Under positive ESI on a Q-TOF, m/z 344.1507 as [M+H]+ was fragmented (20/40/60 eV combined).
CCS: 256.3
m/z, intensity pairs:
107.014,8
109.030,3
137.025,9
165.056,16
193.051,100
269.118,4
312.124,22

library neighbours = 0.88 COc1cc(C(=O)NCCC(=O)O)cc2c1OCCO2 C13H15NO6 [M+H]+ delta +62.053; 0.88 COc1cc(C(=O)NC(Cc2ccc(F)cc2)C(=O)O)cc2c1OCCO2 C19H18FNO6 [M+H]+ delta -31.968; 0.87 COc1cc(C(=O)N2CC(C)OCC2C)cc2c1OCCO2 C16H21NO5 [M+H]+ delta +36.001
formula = C19H21NO5
fragments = 312.124 C18H18NO4+; 269.118 C17H17O3+; 193.051 C10H9O4+; 165.056 C9H9O3+; 137.025 C7H5O3+; 109.030 C6H5O2+; 107.014 C6H3O2+
smiles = COCc1ccccc1CNC(=O)c1cc(OC)c2c(c1)OCCO2
name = 8-methoxy-N-{[2-(methoxymethyl)phenyl]methyl}-2,3-dihydro-1,4-benzodioxine-6-carboxamide
